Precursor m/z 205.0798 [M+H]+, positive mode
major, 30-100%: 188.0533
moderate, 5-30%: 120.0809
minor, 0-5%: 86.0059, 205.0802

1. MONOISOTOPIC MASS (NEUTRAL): 204.0721
2. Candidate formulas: C5H11F3N2O3 (+1.7 ppm), C11H12N2S (+2.0 ppm), C8H13FN2OS (-3.6 ppm), C9H14FO2P (+4.8 ppm); 5 CHNOPSFCl formulas within 5 ppm
3. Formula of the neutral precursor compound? C11H12N2S
4. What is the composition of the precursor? C11H13N2S+
5. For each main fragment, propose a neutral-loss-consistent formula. 188.0533 C11H10NS+, 120.0809 C8H10N+, 86.0059 C3H4NS+
6. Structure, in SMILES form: NC(Cc1ccccc1)c1nccs1
7. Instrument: Orbitrap ID-X
8. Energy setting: 15% (normalized)
